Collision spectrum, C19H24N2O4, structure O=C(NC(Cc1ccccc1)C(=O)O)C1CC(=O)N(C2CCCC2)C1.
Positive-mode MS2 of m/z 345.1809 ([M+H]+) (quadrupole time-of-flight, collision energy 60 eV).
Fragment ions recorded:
-----
120.081=100
103.055=41
84.044=22
98.096=9
77.039=8
93.070=6
91.054=5
156.081=4
129.070=2
128.050=2
118.066=2
-----
